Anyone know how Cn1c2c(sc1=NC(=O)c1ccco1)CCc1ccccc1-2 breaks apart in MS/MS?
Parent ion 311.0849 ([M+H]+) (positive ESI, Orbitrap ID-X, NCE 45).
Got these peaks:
abundant (above 30% of base peak): 95.0123
less abundant (5-30%): 190.0679; 216.0711; 218.0629; 243.0580; 311.0843
